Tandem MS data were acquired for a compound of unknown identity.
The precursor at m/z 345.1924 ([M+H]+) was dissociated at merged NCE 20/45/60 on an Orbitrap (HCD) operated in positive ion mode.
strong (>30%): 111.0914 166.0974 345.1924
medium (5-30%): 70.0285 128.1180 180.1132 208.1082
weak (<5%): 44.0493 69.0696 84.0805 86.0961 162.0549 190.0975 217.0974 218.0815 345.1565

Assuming [M+H]+, what neutral mass results? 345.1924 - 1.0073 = 344.1851 Da.
5 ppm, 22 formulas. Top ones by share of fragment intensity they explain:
C18H24N4O3 +0.8 ppm, 100%
C11H24N10OS -1.2 ppm, 99%
C15H25FN4O4 -2.5 ppm, 93%
C13H25ClN8O +3.3 ppm, 99%
C12H25N8O2P +3.8 ppm, 95%
Note: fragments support C18H24N4O3 best. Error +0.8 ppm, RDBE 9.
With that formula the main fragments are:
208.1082 C10H14N3O2+, loss of C8H11NO
180.1132 C9H14N3O+, loss of C9H11NO2
166.0974 C8H12N3O+, loss of C10H13NO2
128.1180 C6H14N3+, loss of C12H11NO3
111.0914 C6H11N2+, loss of C12H14N2O3
Structural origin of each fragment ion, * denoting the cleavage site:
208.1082 *C(=O)C1CC(=O)NC(N2CCCCC2)=N1
180.1132 *C1CC(=O)NC(N2CCCCC2)=N1
166.0974 *CC(=O)NC(=N*)N1CCCCC1
128.1180 *N=C(N*)N1CCCCC1
Formula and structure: C18H24N4O3; CCOc1ccc(NC(=O)C2CC(=O)NC(N3CCCCC3)=N2)cc1
